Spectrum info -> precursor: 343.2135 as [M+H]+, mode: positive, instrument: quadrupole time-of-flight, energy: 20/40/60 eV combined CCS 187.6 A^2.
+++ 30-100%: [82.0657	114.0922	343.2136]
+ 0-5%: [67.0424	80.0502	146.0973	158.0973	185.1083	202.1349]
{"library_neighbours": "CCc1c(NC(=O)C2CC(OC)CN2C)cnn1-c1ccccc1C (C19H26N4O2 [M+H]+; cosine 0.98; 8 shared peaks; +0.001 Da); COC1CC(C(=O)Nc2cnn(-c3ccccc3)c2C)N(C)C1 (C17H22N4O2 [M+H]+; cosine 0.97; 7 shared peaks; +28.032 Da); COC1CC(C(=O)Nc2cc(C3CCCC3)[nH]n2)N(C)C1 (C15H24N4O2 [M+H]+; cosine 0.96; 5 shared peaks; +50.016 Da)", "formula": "C19H26N4O2", "precursor_ion": "C19H27N4O2+", "fragments": "202.1349 C12H16N3+; 114.0922 C6H12NO+; 82.0657 C5H8N+", "groups": "amide, methoxy, tertiary amine, benzene ring, pyrrolidine, pyrazole", "smiles": "COC1CC(C(=O)Nc2cnn(-c3cc(C)ccc3C)c2C)N(C)C1"}
